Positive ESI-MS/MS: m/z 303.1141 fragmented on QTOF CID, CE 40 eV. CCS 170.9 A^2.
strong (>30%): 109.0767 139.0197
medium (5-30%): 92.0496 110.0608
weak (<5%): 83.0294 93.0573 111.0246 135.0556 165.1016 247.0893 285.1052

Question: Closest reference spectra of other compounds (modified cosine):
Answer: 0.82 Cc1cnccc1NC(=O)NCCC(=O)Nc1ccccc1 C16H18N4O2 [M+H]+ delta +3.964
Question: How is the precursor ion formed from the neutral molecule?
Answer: [M+H]+
Question: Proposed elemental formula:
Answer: C16H15FN2O3
Question: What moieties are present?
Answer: amide; phenol; benzene ring; aryl fluoride
Question: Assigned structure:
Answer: CCC(=O)Nc1cccc(NC(=O)c2ccc(O)cc2F)c1
